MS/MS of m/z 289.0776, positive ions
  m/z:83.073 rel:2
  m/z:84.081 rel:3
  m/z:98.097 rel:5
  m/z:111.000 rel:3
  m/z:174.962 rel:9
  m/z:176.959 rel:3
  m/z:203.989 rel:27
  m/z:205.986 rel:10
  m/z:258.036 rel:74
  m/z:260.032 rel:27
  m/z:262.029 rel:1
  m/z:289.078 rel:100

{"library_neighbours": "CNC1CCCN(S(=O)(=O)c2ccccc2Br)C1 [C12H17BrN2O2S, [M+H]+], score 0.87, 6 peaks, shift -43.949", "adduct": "[M+H]+", "formula": "C12H17ClN2O2S", "groups": "secondary amine; sulfonamide; benzene ring; pyrrolidine; aryl chloride", "name": "{[1-(3-chlorobenzenesulfonyl)pyrrolidin-2-yl]methyl}(methyl)amine", "smiles": "CNCC1CCCN1S(=O)(=O)c1cccc(Cl)c1", "instrument": "Bruker timsTOF Pro 2", "collision_energy": "20 eV", "ccs": "164.1"}
